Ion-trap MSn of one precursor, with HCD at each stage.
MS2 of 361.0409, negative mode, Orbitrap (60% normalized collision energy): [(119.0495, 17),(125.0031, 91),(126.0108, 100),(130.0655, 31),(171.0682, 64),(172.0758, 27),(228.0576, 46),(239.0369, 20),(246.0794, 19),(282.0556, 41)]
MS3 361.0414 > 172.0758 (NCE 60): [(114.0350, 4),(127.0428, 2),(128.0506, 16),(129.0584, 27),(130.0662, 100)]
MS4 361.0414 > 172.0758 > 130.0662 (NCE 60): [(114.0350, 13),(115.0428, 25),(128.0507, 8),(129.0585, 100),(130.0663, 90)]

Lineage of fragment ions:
C17H14ClN2O3S- -(C6H4ClNO2S)-> C11H10NO- -(C2H2O)-> C9H8N-
{"adduct": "[M-H]-", "formula": "C17H15ClN2O3S", "name": "N-(4-CHLOROPHENYL)-4-(3,5-DIMETHYL-1,2-OXAZOL-4-YL)BENZENE-1-SULFONAMIDE", "smiles": "Cc1noc(C)c1-c1ccc(S(=O)(=O)Nc2ccc(Cl)cc2)cc1"}
